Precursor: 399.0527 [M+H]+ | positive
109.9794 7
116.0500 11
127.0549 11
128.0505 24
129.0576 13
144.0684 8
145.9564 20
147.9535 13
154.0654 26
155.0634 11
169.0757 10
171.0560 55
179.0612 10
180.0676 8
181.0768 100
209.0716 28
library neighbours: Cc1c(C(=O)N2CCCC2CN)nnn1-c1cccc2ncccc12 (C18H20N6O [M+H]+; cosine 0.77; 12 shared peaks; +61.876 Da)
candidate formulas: C20H15Cl2F3O (+0.5 ppm), C18H12Cl2N6O (+1.2 ppm), C12H22Cl2FO7P (-2.5 ppm), C16H15F5O2S2 (+5.2 ppm), C10H13ClF2N8O3S (-8.5 ppm); 243 CHNOPSFCl formulas within 10 ppm
formula: C18H12Cl2N6O
smiles: c1(-n2nnc(C(=O)Nc3cc(Cl)c(Cl)cn3)c2C)cccc2cnccc12
instrument: Bruker timsTOF Pro 2
collision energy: 60 eV
ccs: 206.8
